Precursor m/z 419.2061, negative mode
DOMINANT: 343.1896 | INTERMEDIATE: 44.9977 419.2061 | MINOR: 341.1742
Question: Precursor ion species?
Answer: [M+HCOO]-
Question: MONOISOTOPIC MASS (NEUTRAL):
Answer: 374.2093
Question: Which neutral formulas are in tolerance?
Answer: C15H27FN6O4 (+0.3 ppm), C17H30F4O4 (-0.3 ppm), C22H30O5 (-3.8 ppm), C18H34N2O2S2 (+4.6 ppm); 26 CHNOPSFCl formulas within 5 ppm
Question: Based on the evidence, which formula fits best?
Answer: C22H30O5
Question: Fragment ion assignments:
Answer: 343.1896 C21H27O4-
Question: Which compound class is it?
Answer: Hydroxysteroids
Question: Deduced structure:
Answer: CC1CC2C(C(O)CC3(C)C2CCC3(O)C(=O)CO)C2(C)C=CC(=O)C=C12
Question: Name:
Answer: methylprednisolone
Question: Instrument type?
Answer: Orbitrap ID-X
Question: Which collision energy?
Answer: 20% (normalized)
